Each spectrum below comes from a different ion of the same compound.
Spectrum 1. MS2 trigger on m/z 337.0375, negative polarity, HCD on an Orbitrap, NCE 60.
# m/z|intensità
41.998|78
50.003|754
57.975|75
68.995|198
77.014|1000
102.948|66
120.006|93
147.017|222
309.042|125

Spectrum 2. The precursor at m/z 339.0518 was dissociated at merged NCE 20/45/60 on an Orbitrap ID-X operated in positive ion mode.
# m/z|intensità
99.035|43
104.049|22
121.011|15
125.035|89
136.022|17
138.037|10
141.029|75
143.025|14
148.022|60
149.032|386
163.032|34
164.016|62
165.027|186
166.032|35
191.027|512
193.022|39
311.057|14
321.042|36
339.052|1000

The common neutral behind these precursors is 338.0448 from 337.0375 as [M-H]-, 338.0445 from 339.0518 as [M+H]+.
Question: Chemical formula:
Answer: C14H9F3N4OS
Question: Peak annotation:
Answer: from the [M+H]+ precursor, 321.042 C14H8F3N4S+, 191.027 C9H7N2OS+, 163.032 C8H7N2S+, 149.032 C5H4F3N2+, 148.022 C8H6NS+
Question: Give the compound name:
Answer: N-(4-methyl-1,3-benzothiazol-2-yl)-4-(trifluoromethyl)pyrimidine-2-carboxamide
Question: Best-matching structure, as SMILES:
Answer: c12cccc(C)c1nc(NC(=O)c1nccc(C(F)(F)F)n1)s2
